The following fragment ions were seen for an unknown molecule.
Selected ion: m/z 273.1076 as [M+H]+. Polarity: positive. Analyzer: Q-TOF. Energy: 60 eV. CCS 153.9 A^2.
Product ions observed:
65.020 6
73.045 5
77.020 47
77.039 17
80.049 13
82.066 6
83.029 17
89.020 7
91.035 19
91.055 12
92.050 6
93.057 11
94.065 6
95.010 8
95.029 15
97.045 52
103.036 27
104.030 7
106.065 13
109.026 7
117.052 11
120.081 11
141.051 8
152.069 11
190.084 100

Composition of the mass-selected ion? C10H12F3N6+
Write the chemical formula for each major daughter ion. 103.036 C5H5F2+, 97.045 C6H6F+, 77.020 C3H3F2+
Single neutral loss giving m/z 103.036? C5H7FN6
Give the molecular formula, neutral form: C10H11F3N6
What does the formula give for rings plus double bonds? 7
Compound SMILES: C1(C(F)(F)F)CCCN(c2ccc3nnnn3n2)C1
Library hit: 1-{[1,2,3,4]tetrazolo[1,5-b]pyridazin-6-yl}-3-(trifluoromethyl)piperidine
